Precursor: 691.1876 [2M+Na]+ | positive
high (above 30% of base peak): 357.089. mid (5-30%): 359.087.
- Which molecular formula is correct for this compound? C16H18N2O4S
- Instrument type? Bruker timsTOF Pro 2
- Collision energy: 20/40/60 eV combined
- CCS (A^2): 250.4
